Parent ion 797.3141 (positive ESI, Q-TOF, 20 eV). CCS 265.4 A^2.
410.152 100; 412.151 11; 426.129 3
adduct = [2M+Na]+
formula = C20H25N3O3S
